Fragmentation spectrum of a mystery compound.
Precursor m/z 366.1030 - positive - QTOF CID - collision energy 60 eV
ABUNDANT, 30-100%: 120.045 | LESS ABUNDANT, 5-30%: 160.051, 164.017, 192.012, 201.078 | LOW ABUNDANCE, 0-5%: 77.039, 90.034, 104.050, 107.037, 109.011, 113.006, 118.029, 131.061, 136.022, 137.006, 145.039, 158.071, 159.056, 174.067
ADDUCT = [M+H]+
FORMULA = C18H15N5O2S
SMILES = Cn1cnnc1-c1cccc(NC(=O)c2csc(-c3ccc(C)o3)n2)c1
